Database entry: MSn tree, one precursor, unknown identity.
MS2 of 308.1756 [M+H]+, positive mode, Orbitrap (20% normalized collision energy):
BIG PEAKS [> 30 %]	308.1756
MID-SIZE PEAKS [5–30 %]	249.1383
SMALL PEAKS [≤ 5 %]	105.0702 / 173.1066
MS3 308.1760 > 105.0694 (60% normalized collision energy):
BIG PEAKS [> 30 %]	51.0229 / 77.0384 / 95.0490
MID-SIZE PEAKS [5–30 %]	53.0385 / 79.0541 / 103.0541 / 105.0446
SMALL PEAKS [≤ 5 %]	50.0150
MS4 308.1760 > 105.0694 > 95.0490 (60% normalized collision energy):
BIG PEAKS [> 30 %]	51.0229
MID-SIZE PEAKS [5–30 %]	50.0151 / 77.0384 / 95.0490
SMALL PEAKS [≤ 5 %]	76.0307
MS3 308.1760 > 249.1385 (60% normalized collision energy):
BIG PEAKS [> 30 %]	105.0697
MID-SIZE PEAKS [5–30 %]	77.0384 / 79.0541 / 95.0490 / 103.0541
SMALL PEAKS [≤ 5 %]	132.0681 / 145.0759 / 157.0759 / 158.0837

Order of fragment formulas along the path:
C19H22N3O+ -(C11H13N3O)-> C8H9+
C19H22N3O+ -(C2H5NO)-> C17H17N2+
{"formula": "C19H21N3O", "smiles": "CC(=O)NCCc1nc2ccccc2n1CCc1ccccc1"}
